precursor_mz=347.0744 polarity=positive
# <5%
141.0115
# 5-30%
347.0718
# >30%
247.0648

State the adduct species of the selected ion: [M+H]+. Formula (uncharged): C14H14N6OS2. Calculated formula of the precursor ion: C14H15N6OS2+. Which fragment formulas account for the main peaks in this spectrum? 247.0648 C11H11N4OS+. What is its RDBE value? 11. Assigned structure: Cc1ccc(-c2nnc(SCC(=O)Nc3nccs3)n2N)cc1. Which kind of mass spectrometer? Orbitrap ID-X. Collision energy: 20% (normalized).
